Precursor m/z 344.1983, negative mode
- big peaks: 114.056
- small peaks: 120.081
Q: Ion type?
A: [M-H]-
Q: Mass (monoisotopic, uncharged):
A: 345.2052
Q: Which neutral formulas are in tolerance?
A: C19H27N3O3 (+1.0 ppm), C12H27N9OS (-1.0 ppm), C14H30F3N3OS (-1.7 ppm), C9H25F2N9O3 (+2.1 ppm); 26 CHNOPSFCl formulas within 10 ppm
Q: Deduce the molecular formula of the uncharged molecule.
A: C19H27N3O3
Q: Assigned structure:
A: Cc1cccc(N2CCN(CCC(=O)N3CCCC3C(=O)O)CC2)c1
Q: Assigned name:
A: (2R)-1-{3-[4-(3-methylphenyl)piperazin-1-yl]propanoyl}pyrrolidine-2-carboxylic acid
Q: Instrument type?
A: Bruker timsTOF Pro 2
Q: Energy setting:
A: 40 eV
Q: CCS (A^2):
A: 195.2
